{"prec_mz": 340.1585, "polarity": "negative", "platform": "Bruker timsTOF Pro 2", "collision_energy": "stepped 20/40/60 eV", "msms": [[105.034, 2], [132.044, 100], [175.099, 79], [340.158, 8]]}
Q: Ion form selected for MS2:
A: [M-H]-
Q: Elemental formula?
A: C18H20FN5O
Q: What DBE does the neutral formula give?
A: 11
Q: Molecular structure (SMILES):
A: CC(C)n1ncc2cc(NC(=O)NCCc3ccccc3F)cnc21
